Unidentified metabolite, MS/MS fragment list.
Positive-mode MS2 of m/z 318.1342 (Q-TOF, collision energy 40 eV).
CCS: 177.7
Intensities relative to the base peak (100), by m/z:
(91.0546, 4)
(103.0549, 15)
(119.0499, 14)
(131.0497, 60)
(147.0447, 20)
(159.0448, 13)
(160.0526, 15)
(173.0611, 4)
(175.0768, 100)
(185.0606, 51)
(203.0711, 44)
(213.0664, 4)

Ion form [M+H]+; neutral M computed as 318.1342 - 1.0073 = 317.1269.
Mass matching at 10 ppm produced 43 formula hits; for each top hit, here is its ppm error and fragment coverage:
C17H19NO5 +1.9 ppm, 99%
C15H16FN5O2 -5.9 ppm, 100%
C16H20N3O2P -7.5 ppm, 100%
Tie-break: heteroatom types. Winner C17H19NO5 (+1.9 ppm, RDBE 9); runner-up C15H16FN5O2 needs more element kinds.
Top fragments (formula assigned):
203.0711 C12H11O3+, loss of C5H9NO2
185.0606 C12H9O2+, loss of C5H11NO3
175.0768 C11H11O2+, loss of C6H9NO3
147.0447 C9H7O2+, loss of C8H13NO3
131.0497 C9H7O+, loss of C8H13NO4
Matched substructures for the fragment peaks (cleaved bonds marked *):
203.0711 *C(=O)C1CC1c1ccc2c(c1)OCCO2
175.0768 *C1CC1c1ccc2c(c1)OCCO2
147.0447 *C(*)c1ccc2c(c1)OCCO2
Confirmed: O=C(O)C1CCCN1C(=O)C1CC1c1ccc2c(c1)OCCO2 (C17H19NO5).
